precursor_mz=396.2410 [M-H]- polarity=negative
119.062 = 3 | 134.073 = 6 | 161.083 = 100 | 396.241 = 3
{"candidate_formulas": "C14H33ClFN9O (+0.5 ppm), C22H31N5O2 (+1.3 ppm), C19H41ClNO3P (-7.5 ppm); 34 CHNOPSFCl formulas within 10 ppm", "formula": "C22H31N5O2", "smiles": "Cc1[nH]c2ncnc(NC(=O)C3CCC(NC(=O)CC4CCCC4)CC3)c2c1C", "name": "4-(2-cyclopentylacetamido)-N-{5,6-dimethyl-7H-pyrrolo[2,3-d]pyrimidin-4-yl}cyclohexane-1-carboxamide", "instrument": "Bruker timsTOF Pro 2", "collision_energy": "40 eV", "ccs": "199.7"}
